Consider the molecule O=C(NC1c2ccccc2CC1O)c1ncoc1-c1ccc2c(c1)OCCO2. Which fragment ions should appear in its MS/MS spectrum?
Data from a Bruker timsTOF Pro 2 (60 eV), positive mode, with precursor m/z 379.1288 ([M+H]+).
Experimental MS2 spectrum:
77.0390 10 C6H5+
79.0546 11 C6H7+
91.0548 10 C7H7+
103.0547 10 C8H7+
105.0704 40 C8H9+
107.0130 5 C6H3O2+
115.0547 11 C9H7+
118.0659 5 C8H8N+
133.0654 35 C9H9O+
135.0447 10 C8H7O2+
146.0604 8 C9H8NO+
147.0446 94 C9H7O2+
148.0421 26
156.0450 3 C10H6NO+
159.0320 6 C9H5NO2+
163.0397 82
174.0558 100 C10H8NO2+
175.0397 7
202.0512 30 C11H8NO3+
230.0456 11 C12H8NO4+
Ion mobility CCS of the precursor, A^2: 186.3
